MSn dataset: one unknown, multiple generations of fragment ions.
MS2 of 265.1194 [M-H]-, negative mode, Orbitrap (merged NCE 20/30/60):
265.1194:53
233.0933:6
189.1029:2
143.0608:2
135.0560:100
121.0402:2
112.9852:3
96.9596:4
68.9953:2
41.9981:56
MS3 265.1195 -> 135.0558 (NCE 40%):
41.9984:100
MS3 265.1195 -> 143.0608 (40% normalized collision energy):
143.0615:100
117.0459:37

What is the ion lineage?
C13H17N2O4- -(C6H10O3)-> C7H7N2O-
C13H17N2O4- -(C4H10O4)-> C9H7N2-
Q: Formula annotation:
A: C13H18N2O4
Q: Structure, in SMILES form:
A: COCC(C)(CC(=O)O)NC(=O)c1cccc(C)n1
